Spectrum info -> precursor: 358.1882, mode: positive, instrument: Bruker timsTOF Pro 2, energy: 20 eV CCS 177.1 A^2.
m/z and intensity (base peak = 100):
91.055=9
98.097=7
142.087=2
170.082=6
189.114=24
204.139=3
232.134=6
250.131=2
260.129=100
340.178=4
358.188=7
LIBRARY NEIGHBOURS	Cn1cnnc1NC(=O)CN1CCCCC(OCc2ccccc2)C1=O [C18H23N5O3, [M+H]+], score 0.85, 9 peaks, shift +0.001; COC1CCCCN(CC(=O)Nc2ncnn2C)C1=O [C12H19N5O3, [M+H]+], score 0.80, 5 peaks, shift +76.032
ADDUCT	[M+H]+
FORMULA	C18H23N5O3
FRAGMENTS	260.129 C15H18NO3+; 232.134 C14H18NO2+; 170.082 C8H12NO3+; 98.097 C6H12N+; 91.055 C7H7+
DIAGNOSTIC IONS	91.055 = benzyl/tropylium
SMILES	Cn1ncnc1NC(=O)CN1CCCCC(OCc2ccccc2)C1=O
